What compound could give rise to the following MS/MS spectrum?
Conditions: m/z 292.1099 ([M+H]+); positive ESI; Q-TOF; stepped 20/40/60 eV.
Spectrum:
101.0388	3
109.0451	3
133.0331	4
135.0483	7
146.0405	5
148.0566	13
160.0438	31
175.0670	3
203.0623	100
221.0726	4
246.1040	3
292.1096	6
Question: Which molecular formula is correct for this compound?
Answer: C14H14FN3O3
Question: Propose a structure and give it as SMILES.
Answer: Cc1cc(F)ccc1-n1ccc(C(=O)N(C)CC(=O)O)n1
